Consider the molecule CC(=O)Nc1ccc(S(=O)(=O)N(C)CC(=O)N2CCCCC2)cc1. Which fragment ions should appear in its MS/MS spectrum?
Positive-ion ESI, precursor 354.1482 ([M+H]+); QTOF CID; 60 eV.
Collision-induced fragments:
high [> 30 %]	92.050 [C6H6N+]; 93.034 [C6H5O+]; 108.045 [C6H6NO+]; 134.061 [C8H8NO+]
mid [5–30 %]	77.039 [C6H5+]; 79.055 [C6H7+]; 80.050 [C5H6N+]; 106.066 [C7H8N+]
low [≤ 5 %]	86.098 [C5H12N+]; 98.097 [C6H12N+]; 156.013 [C6H6NO2S+]
CCS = 185.9
